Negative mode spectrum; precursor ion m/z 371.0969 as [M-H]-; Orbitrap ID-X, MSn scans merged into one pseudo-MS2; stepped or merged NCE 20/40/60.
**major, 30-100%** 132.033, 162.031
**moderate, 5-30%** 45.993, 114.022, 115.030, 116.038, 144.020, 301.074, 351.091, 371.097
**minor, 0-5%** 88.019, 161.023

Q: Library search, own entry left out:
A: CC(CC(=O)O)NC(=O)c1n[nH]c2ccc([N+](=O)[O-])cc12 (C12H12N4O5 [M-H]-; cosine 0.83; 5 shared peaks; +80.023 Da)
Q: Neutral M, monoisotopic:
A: 372.1045
Q: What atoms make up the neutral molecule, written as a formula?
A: C15H15F3N4O4
Q: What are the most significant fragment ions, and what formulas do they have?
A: 351.091 C15H13F2N4O4-, 301.074 C14H10FN4O3-, 162.031 C7H4N3O2-, 144.020 C7H2N3O-, 132.033 C7H4N2O-, 116.038 C7H4N2-, 115.030 C7H3N2-, 114.022 C7H2N2-
Q: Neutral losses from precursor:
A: FH (hydrogen fluoride) to 351.091
Q: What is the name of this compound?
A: [1-(5-nitro-1H-indazole-3-carbonyl)-4-(trifluoromethyl)piperidin-3-yl]methanol
Q: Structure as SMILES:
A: O=C(c1n[nH]c2ccc([N+](=O)[O-])cc12)N1CCC(C(F)(F)F)C(CO)C1
